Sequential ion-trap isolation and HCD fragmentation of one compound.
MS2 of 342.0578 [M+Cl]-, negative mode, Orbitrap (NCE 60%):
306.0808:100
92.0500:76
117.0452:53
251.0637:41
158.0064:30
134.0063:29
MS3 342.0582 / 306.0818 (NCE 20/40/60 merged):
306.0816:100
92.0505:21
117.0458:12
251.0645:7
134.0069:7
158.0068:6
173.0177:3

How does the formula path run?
C16H13ClN5S-, minus ClH gives C16H12N5S-
Which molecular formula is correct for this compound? C16H13N5S
Canonical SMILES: Nc1[nH]nc(Nc2ccccc2)c1-c1nc2ccccc2s1
